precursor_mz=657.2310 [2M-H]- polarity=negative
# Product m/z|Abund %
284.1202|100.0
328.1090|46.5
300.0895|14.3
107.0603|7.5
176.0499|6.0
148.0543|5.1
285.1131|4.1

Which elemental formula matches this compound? C17H16FN3O3. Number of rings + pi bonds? 11. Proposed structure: n1c(C)ncc(C(=O)N2CCc3cc(F)c(C(=O)O)cc3C2)c1C. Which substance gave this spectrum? 2-(2,4-dimethylpyrimidine-5-carbonyl)-6-fluoro-1,2,3,4-tetrahydroisoquinoline-7-carboxylic acid. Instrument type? Bruker timsTOF Pro 2. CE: 20/40/60 eV combined. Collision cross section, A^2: 253.4.
